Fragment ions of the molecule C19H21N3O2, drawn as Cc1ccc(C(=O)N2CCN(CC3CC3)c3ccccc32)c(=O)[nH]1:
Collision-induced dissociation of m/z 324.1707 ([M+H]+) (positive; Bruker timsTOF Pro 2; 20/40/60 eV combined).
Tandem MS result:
Ion m/z:
80.0504,108.0450,133.0767,134.0842,136.0401,147.0924,188.1317,189.1393,270.1243,324.1713
Abund:
61,114,54,59,999,71,37,219,84,133
